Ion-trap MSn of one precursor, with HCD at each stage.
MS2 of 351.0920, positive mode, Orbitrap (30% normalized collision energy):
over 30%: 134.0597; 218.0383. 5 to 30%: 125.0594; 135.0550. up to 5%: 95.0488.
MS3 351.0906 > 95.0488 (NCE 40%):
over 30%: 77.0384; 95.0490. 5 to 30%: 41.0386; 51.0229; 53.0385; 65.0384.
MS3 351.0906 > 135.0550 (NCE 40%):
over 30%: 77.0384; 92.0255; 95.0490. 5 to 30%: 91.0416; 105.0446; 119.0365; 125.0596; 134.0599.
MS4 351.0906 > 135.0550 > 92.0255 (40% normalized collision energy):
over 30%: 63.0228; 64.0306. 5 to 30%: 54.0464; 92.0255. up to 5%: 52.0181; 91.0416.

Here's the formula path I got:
C18H15N4O2S+ -(C12H8N4OS)-> C6H7O+
1. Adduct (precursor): [M+H]+
2. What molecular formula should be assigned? C18H14N4O2S
3. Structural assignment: COc1ccc(C2Nn3c(nnc3-c3cc4ccccc4o3)S2)cc1
4. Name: 4-[3-(1-benzofuran-2-yl)-5,6-dihydro[1,2,4]triazolo[3,4-b][1,3,4]thiadiazol-6-yl]phenyl methyl ether
